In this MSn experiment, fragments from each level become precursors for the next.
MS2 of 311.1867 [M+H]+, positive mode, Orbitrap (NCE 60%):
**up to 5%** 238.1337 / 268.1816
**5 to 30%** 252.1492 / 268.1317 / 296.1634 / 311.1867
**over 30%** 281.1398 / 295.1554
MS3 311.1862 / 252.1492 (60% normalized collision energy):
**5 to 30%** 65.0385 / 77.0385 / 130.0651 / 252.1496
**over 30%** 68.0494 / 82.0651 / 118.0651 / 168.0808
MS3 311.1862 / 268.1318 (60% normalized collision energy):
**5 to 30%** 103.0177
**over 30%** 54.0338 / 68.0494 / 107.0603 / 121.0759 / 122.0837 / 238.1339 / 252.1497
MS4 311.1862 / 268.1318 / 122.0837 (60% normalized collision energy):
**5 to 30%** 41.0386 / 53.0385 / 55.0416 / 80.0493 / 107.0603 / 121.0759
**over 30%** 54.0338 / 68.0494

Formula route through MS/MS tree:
C18H23N4O+, minus C2H5NO gives C16H18N3+
C18H23N4O+, minus C3H7 gives C15H16N4O+
formula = C18H22N4O
smiles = c1(C(N)=O)ccc(Nc2cc(C(C)(C)C)nc(C3CC3)n2)cc1
